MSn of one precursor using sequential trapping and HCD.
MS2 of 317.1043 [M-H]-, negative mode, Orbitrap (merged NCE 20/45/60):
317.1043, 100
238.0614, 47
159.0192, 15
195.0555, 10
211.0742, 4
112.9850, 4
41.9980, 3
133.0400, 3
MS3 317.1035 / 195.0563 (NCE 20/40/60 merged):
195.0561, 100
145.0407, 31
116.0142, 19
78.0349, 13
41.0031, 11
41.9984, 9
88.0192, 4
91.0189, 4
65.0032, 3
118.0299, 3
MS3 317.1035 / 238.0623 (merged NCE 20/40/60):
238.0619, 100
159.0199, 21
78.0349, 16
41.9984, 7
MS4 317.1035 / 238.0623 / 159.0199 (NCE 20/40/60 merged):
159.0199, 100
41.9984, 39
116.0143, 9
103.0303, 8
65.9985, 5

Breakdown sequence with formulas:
C18H13N4O2-, minus C6H6N2O gives C12H7N2O-
C18H13N4O2-, minus C5H5N gives C13H8N3O2-, minus C5H5N gives C8H3N2O2-
{"formula": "C18H14N4O2", "smiles": "O=C(Nc1ccccc1NC(=O)c1ccncc1)c1ccncc1"}
